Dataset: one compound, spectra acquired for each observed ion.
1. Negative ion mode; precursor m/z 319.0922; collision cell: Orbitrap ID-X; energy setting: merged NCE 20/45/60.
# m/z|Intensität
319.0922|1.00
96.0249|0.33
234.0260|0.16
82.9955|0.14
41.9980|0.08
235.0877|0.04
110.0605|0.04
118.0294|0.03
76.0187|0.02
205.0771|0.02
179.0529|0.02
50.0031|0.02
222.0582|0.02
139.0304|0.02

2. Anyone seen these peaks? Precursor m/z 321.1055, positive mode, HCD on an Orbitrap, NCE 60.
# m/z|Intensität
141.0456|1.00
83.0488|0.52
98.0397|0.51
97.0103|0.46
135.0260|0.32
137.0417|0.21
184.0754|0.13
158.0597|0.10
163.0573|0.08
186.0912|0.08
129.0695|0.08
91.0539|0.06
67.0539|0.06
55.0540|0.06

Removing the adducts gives 320.0995 from 319.0922 as [M-H]-, 320.0982 from 321.1055 as [M+H]+.
- Elemental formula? C16H17FN2O2S
- Fragment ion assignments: from the [M-H]- precursor, 110.0605 C6H8NO-; 96.0249 C5H3FN-; 82.9955 C4H3S-; 41.9980 CNO-
- What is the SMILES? c1csc(C(NC(=O)c2cncc(F)c2)C2CCOCC2)c1
